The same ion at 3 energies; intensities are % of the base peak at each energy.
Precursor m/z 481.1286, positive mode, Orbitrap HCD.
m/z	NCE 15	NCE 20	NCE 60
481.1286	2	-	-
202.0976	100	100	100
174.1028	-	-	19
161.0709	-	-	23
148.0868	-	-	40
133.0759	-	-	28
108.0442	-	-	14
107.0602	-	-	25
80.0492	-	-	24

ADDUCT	[M+H]+
FORMULA	C22H23ClF2N4O2S
CLASS	Pyridines and derivatives / Pyrazolylpyridines
SMILES	Cc1nn(-c2ncccc2CO)cc1CN1CCC2(CC1)OCC(F)(F)c1cc(Cl)sc12
